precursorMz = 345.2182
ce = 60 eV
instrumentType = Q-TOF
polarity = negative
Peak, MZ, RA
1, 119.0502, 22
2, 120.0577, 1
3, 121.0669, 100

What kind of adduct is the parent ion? [M-H]-. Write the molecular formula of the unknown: C20H30N2O3. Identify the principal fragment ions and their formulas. 121.0669 C8H9O-; 119.0502 C8H7O-. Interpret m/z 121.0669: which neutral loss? C12H20N2O2. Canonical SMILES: Cc1ccc(OCCC(=O)NC2(C(N)=O)CCC(C)(C)CC2)cc1C.
